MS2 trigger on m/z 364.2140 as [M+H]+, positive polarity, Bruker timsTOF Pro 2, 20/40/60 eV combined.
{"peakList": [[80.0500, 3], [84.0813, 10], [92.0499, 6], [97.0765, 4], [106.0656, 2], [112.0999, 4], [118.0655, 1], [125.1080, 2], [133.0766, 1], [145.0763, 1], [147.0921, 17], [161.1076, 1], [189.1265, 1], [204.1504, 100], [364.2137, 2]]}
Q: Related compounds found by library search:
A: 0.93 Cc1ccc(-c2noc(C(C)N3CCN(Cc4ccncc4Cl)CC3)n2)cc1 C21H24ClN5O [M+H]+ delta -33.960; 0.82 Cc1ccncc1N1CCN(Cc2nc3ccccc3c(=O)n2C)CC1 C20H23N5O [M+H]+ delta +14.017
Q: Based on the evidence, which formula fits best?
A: C21H25N5O
Q: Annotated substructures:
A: tertiary amine, benzene ring, pyridine, piperazine
Q: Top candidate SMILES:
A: Cc1ccc(-c2noc(C(C)N3CCN(Cc4ccncc4)CC3)n2)cc1
